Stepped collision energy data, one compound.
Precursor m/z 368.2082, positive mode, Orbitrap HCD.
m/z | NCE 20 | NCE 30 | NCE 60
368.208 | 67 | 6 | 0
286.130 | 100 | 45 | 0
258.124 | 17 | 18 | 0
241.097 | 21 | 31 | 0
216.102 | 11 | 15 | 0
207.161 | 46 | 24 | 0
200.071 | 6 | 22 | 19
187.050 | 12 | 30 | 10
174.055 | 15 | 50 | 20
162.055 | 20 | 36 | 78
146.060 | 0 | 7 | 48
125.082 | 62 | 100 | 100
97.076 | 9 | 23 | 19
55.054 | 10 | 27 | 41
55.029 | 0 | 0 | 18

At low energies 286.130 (C14H16N5O2+) dominates the spectrum; 125.082 (C5H9N4+) does so at high energies.
- What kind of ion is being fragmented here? [M+H]+
- Elemental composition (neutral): C20H25N5O2
- Chemical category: Quinolones and derivatives
- Chemical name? 3,4-Dehydro Cilostazol
- Inferred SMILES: O=c1ccc2cc(OCCCCc3nnnn3C3CCCCC3)ccc2[nH]1
